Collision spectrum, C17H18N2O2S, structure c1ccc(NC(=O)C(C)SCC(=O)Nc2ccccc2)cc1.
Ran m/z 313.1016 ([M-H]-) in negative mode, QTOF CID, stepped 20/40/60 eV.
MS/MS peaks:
> 178.033 100 "C9H8NOS-"
> 92.051 35 "C6H6N-"
> 186.057 33
> 144.046 27
> 166.033 14 "C8H8NOS-"
> 165.026 10 "C8H7NOS-"
> 164.018 6 "C8H6NOS-"
> 163.010 4 "C8H5NOS-"
> 313.102 3 "C17H17N2O2S-"
> 72.976 2 "C2HOS-"
> 131.038 2 "C8H5NO-"
